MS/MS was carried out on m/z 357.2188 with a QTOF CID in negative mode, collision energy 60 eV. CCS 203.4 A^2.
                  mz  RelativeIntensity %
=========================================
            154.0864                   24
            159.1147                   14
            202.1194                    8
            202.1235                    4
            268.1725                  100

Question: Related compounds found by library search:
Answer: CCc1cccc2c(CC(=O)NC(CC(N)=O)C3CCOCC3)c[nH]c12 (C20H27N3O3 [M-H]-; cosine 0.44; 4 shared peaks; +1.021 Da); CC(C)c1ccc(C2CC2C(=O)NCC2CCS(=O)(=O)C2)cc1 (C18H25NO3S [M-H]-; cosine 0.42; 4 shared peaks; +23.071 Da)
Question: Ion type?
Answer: [M-H]-
Question: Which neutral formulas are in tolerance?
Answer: C21H30N2O3 (+1.2 ppm), C11H28F2N8O3 (+2.3 ppm), C17H34F3O2P (+3.4 ppm), C21H30F4 (-6.4 ppm); 28 CHNOPSFCl formulas within 10 ppm
Question: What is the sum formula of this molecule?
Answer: C21H30N2O3
Question: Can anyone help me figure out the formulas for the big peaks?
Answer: 268.1725 C18H22NO-, 159.1147 C7H15N2O2-, 154.0864 C8H12NO2-
Question: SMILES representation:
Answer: NC(=O)CC(NC(=O)c1ccc(C2CCCCC2)cc1)C1CCOCC1
